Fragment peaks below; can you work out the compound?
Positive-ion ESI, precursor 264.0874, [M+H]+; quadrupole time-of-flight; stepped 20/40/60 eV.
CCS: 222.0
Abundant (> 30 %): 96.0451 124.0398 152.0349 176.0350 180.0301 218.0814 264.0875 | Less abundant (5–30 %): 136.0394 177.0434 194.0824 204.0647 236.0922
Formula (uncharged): C13H13NO5. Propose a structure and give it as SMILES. CC1(C)CC(=O)N(c2ccc(C(=O)O)c(O)c2)C1=O.
